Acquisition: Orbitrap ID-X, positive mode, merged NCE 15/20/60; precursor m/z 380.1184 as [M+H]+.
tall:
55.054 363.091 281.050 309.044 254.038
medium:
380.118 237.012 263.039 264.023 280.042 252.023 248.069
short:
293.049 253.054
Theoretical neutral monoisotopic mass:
379.1103
Which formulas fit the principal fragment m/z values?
363.091 C19H15N4O2S+, 309.044 C15H9N4O2S+, 281.050 C14H9N4OS+, 263.039 C14H7N4S+, 55.054 C4H7+
Anyone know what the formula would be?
C19H17N5O2S
Q: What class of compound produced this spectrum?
Organoheterocyclic compounds > Pyridines and derivatives > Phenylpyridines
Which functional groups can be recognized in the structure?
amide; nitrile; thioether; benzene ring; pyridine
Structure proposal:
N#Cc1c(N)nc(SCC(N)=O)c(C#N)c1-c1ccc(OCC2CC2)cc1
What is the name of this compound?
BAY 60-6583
